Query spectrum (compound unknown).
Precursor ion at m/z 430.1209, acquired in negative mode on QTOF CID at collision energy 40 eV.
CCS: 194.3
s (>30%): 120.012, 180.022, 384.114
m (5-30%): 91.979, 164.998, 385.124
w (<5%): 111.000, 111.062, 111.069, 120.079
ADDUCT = [M+HCOO]-
FORMULA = C17H24ClN3O3S
GROUPS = sulfonamide, urea, benzene ring, piperidine, aryl chloride
SMILES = CC(NC(=O)N1CCC(N2CCCS2(=O)=O)CC1)c1ccc(Cl)cc1
